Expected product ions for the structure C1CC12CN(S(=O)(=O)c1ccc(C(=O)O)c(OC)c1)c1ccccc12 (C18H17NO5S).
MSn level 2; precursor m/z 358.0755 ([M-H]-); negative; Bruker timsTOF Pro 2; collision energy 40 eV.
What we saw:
107.050: 8 <C7H7O->
129.058: 3
139.994: 2 <C6H4O2S->
144.082: 100 <C10H10N->
171.012: 12 <C7H7O3S->
Collision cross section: 191.0
